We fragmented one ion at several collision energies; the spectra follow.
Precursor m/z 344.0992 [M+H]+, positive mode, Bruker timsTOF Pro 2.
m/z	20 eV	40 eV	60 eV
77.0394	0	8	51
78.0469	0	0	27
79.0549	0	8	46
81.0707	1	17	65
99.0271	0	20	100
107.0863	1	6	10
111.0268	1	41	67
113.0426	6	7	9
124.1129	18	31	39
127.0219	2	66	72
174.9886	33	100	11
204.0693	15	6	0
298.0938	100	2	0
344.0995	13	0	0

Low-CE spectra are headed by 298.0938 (C14H20NO2S2+); high-CE spectra are headed by 99.0271 (C5H7S+).
fragments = 298.0938 C14H20NO2S2+, 204.0693 C8H14NO3S+, 174.9886 C6H7O2S2+, 124.1129 C8H14N+, 111.0268 C6H7S+, 99.0271 C5H7S+, 81.0707 C6H9+, 79.0549 C6H7+
formula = C15H21NO4S2
smiles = O=S(=O)(c1sc(C)cc1C)N1C(C(=O)O)CC2CCCCC21
